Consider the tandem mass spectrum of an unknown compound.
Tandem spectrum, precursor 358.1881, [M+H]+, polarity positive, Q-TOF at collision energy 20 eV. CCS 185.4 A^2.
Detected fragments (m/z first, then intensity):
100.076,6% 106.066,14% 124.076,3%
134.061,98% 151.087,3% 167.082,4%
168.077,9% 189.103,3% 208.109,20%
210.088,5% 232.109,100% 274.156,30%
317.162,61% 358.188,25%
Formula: C18H23N5O3
Name: 4-[1-(1-cyclopropyl-1H-pyrrole-2-carbonyl)azetidin-3-yl]-3-(3-methyl-1,2,4-oxadiazol-5-yl)morpholine
Smiles: Cc1noc(C2COCCN2C2CN(C(=O)c3cccn3C3CC3)C2)n1
